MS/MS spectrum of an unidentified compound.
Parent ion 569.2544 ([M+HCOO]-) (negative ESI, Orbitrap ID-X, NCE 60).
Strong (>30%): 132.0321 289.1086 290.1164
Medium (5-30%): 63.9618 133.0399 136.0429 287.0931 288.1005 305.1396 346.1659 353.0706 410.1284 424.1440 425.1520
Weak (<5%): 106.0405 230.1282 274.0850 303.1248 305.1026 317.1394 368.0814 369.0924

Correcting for [M+HCOO]-, the parent compound comes out at 569.2544 - 44.9982 = 524.2562 Da.
Elemental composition C27H36N6O3S (-1.5 ppm, RDBE 13), picked from 150 formulas within 5 ppm.
Product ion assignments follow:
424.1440 C21H22N5O3S-, loss of C7H15NO2
410.1284 C20H20N5O3S-, loss of C8H17NO2
368.0814 C17H14N5O3S-, loss of C11H23NO2
353.0706 C17H13N4O3S-, loss of C11H24N2O2
63.9618 O2S-, loss of C28H37N6O3
Fragment-to-structure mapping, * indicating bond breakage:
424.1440 *Oc1ccc(Nc2ncc(C)c(Nc3cccc(S(=O)(=O)NC(C)(C)C)c3)n2)cc1
368.0814 *NS(=O)(=O)c1cccc(Nc2nc(Nc3ccc(O*)cc3)ncc2C)c1
353.0706 *Oc1ccc(Nc2ncc(C)c(Nc3cccc(S(*)(=O)=O)c3)n2)cc1
Molecule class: Benzenesulfonamides
These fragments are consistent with Fedratinib, C27H36N6O3S (Cc1cnc(Nc2ccc(OCCN3CCCC3)cc2)nc1Nc1cccc(S(=O)(=O)NC(C)(C)C)c1).
